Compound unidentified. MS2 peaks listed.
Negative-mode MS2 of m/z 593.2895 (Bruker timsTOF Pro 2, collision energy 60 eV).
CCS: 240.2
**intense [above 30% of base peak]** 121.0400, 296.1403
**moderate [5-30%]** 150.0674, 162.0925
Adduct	[2M-H]-
Neutral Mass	297.1477
Precursor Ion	C34H37N6O4-
Fragments	296.1403 C17H18N3O2-; 162.0925 C10H12NO-; 150.0674 C7H8N3O-; 121.0400 C6H5N2O-
Formula	C17H19N3O2
Rdbe	10
Groups	amide; benzene ring; pyrimidine
Smiles	Cc1ccccc1CCC(=O)N1CCc2nc[nH]c(=O)c2C1
